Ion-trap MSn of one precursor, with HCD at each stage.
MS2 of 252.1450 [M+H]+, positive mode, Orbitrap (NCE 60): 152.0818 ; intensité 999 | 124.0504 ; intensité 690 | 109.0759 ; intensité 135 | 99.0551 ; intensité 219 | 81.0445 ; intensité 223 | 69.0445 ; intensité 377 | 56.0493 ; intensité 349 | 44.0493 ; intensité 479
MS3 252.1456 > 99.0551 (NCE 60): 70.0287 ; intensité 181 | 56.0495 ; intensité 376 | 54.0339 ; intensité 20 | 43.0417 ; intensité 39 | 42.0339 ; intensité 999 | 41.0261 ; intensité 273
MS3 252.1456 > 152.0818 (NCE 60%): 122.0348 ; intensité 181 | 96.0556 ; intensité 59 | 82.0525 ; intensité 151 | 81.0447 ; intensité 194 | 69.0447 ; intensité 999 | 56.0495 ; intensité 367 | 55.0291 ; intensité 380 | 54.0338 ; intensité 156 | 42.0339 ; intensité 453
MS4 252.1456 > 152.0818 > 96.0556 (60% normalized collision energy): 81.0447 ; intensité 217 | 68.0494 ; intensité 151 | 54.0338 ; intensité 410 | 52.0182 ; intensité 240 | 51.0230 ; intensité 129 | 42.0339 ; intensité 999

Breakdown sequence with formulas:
C11H18N5O2+ -(C7H11N3O)-> C4H7N2O+
C11H18N5O2+ -(C4H8N2O)-> C7H10N3O+ -(C3H4O)-> C4H6N3+
{"formula": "C11H17N5O2", "smiles": "CCc1nn(C)cc1NC(=O)N1CCNC(=O)C1"}
